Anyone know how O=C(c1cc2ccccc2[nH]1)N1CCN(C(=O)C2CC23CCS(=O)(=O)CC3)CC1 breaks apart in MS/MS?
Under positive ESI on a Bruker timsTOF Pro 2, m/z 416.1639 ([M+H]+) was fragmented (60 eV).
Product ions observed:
above 30% of base peak: 144.045 [C9H6NO+]	116.050 [C8H6N+]
5-30%: 93.070 [C7H9+]	89.039 [C7H5+]	91.055 [C7H7+]	77.039 [C6H5+]	87.092 [C4H11N2+]
below 5%: 113.071 [C5H9N2O+]
